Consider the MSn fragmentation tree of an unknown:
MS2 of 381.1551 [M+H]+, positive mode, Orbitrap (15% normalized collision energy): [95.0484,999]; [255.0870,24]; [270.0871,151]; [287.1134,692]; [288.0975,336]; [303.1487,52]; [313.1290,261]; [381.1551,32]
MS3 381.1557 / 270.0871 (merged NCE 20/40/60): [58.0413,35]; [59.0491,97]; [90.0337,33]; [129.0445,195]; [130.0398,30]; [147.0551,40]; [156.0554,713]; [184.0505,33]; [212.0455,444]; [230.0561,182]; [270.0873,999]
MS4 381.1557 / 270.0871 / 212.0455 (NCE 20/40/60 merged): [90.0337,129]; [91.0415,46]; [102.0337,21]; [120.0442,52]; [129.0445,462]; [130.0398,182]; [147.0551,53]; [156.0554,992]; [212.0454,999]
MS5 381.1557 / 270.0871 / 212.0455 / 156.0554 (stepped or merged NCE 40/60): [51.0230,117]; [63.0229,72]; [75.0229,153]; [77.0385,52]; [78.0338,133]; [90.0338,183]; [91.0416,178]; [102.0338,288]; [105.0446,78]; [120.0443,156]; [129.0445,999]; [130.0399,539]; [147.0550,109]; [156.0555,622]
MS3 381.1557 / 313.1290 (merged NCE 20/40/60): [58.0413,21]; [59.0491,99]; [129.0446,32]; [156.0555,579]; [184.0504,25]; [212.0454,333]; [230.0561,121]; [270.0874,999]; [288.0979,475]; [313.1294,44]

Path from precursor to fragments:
C20H21N4O4+, minus C6H9NO gives C14H12N3O3+, minus C3H6O gives C11H6N3O2+, minus C2O2 gives C9H6N3+
C20H21N4O4+, minus C4H4O gives C16H17N4O3+
Formula: C20H20N4O4
Name: N-[1-(FURAN-2-YL)ETHYL]-5-(2-METHOXYETHYL)-4-OXO-4H,5H-PYRAZOLO[1,5-A]QUINOXALINE-2-CARBOXAMIDE
Smiles: COCCn1c(=O)c2cc(C(=O)NC(C)c3ccco3)nn2c2ccccc21
